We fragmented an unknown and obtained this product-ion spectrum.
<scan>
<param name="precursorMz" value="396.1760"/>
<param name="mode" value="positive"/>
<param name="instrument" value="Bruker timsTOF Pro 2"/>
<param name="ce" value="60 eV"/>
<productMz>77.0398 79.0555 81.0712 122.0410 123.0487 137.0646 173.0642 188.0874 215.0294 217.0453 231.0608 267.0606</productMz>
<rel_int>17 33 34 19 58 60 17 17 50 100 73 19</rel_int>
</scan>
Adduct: [M+H]+
Formula: C19H26FN3O3S
Smiles: CNS(=O)(=O)c1ccc(N2CCC3(CC2)CC3C(=O)N(C)C2CC2)c(F)c1
Name: N-cyclopropyl-6-[2-fluoro-4-(methylsulfamoyl)phenyl]-N-methyl-6-azaspiro[2.5]octane-1-carboxamide
